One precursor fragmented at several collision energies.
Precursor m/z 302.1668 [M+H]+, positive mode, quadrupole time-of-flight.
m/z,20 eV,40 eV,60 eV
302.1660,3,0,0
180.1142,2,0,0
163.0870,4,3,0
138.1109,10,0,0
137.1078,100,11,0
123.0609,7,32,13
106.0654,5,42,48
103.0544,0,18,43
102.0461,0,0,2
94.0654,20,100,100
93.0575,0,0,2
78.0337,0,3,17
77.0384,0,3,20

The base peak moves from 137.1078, C8H13N2+, at the lowest energy to 94.0654, C6H8N+, at the highest.
Which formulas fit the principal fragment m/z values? 137.1078 C8H13N2+, 123.0609 C8H8F+, 106.0654 C7H8N+, 103.0544 C8H7+, 94.0654 C6H8N+, 78.0337 C5H4N+, 77.0384 C6H5+. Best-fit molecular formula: C17H20FN3O. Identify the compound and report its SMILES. CC(NC(=O)N(C)CCc1ccccn1)c1ccc(F)cc1.
